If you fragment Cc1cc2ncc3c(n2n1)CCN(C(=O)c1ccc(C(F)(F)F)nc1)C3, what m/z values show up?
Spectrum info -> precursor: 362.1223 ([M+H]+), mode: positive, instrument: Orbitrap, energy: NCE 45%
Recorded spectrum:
m/z, Rel. Int.
104.0495, 0.02
131.0605, 0.02
145.0762, 0.04
149.0710, 0.03
160.0871, 1.00
162.1028, 0.13
164.0320, 0.05
172.0872, 0.31
174.0165, 0.37
187.0981, 0.07
190.0977, 0.14
203.0429, 0.02
362.1224, 0.03
